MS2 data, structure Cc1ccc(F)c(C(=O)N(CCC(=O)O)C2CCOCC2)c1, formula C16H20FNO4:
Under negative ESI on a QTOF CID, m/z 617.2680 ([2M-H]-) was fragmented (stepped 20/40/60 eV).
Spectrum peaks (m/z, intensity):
data <- data.frame(mz_values = c(308.130, 236.109, 109.046, 109.050),
  intensity_values = c(100, 64, 20, 6),
  ion = c("C16H19FNO4-", "C13H15FNO2-", "C7H6F-", NA))
Collision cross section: 241.5
